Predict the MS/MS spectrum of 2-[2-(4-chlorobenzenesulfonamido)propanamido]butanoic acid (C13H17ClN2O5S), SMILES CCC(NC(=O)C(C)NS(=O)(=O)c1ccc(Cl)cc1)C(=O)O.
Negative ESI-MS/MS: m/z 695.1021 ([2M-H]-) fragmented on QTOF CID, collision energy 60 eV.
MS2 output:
{mz=102.0560 y=11 label=C4H8NO2- / mz=111.0003 y=10 label=C6H4Cl- / mz=171.0775 y=8 label=C7H11N2O3- / mz=174.9626 y=100 label=C6H4ClO2S- / mz=189.9737 y=11 label=C6H5ClNO2S- / mz=215.9890 y=14 label=C8H7ClNO2S- / mz=303.0574 y=8 label=C12H16ClN2O3S-}
CCS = 241.3
